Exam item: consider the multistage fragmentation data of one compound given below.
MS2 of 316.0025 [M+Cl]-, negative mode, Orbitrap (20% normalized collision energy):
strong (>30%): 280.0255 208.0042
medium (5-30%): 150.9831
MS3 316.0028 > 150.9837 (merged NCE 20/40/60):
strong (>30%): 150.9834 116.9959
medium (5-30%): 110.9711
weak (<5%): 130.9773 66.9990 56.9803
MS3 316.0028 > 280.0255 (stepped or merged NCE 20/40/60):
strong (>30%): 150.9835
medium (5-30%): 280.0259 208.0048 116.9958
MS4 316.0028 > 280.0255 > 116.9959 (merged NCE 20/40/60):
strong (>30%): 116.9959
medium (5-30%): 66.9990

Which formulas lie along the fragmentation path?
C10H10ClF3NO3S- -(C5H8ClNO3)-> C5H2F3S-
C10H10ClF3NO3S- -(ClH)-> C10H9F3NO3S-
Neutral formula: C10H10F3NO3S. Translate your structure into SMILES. CN(CCC(=O)O)C(=O)c1ccsc1C(F)(F)F.
